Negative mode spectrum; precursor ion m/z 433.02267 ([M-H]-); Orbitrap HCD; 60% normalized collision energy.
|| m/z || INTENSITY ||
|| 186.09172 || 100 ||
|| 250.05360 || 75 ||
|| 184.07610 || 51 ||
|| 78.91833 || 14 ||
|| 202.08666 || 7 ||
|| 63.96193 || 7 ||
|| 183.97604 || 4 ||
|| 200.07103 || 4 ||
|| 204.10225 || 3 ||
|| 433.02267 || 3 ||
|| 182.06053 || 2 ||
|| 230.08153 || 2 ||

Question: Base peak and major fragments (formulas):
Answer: 250.05360 C12H12NO3S-, 186.09172 C12H12NO-, 184.07610 C12H10NO-, 78.91833 Br-, 63.96193 O2S-
Question: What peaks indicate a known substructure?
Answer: 78.91833 = bromide
Question: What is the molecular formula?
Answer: C19H19BrN2O3S
Question: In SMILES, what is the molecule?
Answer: Cc1cc(Br)ccc1NS(=O)(=O)c1cc2c3c(c1)CCC(=O)N3CCC2
